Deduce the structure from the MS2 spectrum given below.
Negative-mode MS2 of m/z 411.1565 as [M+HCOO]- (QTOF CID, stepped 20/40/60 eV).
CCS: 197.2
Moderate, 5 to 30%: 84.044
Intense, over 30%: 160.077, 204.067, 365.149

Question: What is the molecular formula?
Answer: C21H22N2O4
Question: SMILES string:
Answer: c1ccc(C(=O)OCC(=O)NC(C)c2ccccc2)cc1N1CCCC1=O
